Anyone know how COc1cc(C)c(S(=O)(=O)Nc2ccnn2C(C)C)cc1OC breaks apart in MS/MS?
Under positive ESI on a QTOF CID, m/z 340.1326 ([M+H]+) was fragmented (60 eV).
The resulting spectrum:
77.0386 : 16; 79.0541 : 21; 81.0700 : 28; 83.0479 : 16; 91.0544 : 57; 94.0414 : 28; 107.0493 : 31; 109.0650 : 100; 121.0288 : 19; 136.0521 : 18; 137.0599 : 74; 152.0834 : 22
CCS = 179.8
